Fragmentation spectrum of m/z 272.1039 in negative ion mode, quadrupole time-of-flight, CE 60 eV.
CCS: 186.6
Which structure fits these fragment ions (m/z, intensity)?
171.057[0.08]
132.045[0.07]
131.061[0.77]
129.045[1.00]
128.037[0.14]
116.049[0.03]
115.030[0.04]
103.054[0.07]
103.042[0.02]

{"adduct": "[M-H]-", "formula": "C14H15N3O3", "smiles": "Cc1ccn2ncc(C(=O)N(CC(=O)O)C3CC3)c2c1", "name": "2-(N-cyclopropyl-1-{5-methylpyrazolo[1,5-a]pyridin-3-yl}formamido)acetic acid"}
